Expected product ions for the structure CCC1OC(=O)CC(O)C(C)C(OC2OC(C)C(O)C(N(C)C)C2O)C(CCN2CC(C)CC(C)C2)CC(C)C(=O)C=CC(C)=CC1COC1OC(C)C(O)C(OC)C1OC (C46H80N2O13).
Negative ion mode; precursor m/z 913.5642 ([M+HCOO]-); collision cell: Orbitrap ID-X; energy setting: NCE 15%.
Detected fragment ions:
[59.0134]=6 [C2H3O2-]  [116.0713]=100 [C5H10NO2-]  [190.1079]=21 [C8H16NO4-]  [222.1860]=6  [250.1282]=9
